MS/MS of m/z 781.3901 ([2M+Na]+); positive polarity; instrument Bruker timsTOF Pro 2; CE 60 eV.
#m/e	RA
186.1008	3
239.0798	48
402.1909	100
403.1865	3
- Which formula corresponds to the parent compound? C21H25N5O2
- Formula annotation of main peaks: 402.1909 C21H25N5NaO2+, 239.0798 C12H12N2NaO2+, 186.1008 C9H13N3Na+
- Structure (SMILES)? O=C(NCC(=O)N1CCCc2ccccc21)N1CCN(c2ccccn2)CC1
